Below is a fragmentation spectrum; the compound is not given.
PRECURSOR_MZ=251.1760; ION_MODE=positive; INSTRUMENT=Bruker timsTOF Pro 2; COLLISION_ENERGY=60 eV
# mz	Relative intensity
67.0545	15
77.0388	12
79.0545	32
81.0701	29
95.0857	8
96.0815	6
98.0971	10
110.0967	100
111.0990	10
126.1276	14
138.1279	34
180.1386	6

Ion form [M+H]+; neutral M computed as 251.1760 - 1.0073 = 250.1687.
Exam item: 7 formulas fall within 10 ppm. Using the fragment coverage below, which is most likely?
C7H22N8S -0.4 ppm, 63%
C14H22N2O2 +2.4 ppm, 97%
C7H19FN8O +8.5 ppm, 63%
m/z 138.1279 is explained by C14H22N2O2 as C9H16N+; no subformula of C7H22N8S matches it.
best_formula=C14H22N2O2 ppm_error=+2.4 rdbe=5
The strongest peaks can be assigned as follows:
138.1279 C9H16N+, loss of C5H7NO2
110.0967 C7H12N+, loss of C7H11NO2
81.0701 C6H9+, loss of C8H14N2O2
79.0545 C6H7+, loss of C8H16N2O2
67.0545 C5H7+, loss of C9H16N2O2
Verdict: CC(=O)N1CC(C(=O)N2CCC3(CCC3)CC2)C1 (formula C14H22N2O2).
